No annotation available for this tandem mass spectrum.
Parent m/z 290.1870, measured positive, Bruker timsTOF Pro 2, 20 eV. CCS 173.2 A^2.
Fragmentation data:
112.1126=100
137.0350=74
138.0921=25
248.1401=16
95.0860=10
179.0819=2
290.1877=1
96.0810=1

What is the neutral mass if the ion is [M+H]+? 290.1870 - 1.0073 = 289.1797 Da.
Neutral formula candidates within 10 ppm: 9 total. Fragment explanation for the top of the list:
C13H24FN3O3 -1.5 ppm, 60%
C16H23N3O2 +2.4 ppm, 100%
C14H28NO3P -3.3 ppm, 60%
C11H24ClN7 +5.4 ppm, 89%
C9H20FN9O +7.7 ppm, 67%
With C16H23N3O2, the peak at m/z 138.0921 becomes C8H12NO+; with C11H24ClN7 it stays unassigned.
Result: C16H23N3O2 explains the most MS/MS signal at +2.4 ppm, RDBE 7.
Fragment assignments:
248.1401 C13H18N3O2+, loss of propene (C3H6)
138.0921 C8H12NO+, loss of C8H12N2O
137.0350 C6H5N2O2+, loss of C10H19N
112.1126 C7H14N+, loss of C9H10N2O2
95.0860 C7H11+, loss of C9H13N3O2
Taken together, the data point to N-[2-(propan-2-yloxy)pyridin-3-yl]-5-azaspiro[2.5]octane-5-carboxamide (C16H23N3O2; N(C(=O)N1CCCC2(CC2)C1)c1cccnc1OC(C)C).
